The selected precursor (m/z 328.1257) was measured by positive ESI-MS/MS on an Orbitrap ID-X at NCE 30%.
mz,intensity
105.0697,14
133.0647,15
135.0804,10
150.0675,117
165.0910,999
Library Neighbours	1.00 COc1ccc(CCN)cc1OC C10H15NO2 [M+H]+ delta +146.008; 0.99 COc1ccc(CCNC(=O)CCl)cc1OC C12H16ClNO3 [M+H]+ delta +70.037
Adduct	[M+H]+
Candidate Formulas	C18H15F2N3O (+0.3 ppm), C11H23FN3O3PS (+0.8 ppm), C13H27ClNO2PS (-1.3 ppm), C15H16F3N3O2 (-3.2 ppm), C14H22N3O2PS (+4.2 ppm); 26 CHNOPSFCl formulas within 5 ppm
Formula	C15H16F3N3O2
Precursor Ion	C15H17F3N3O2+
Fragments	165.0910 C10H13O2+
Smiles	COc1ccc(CCNc2nccc(C(F)(F)F)n2)cc1OC
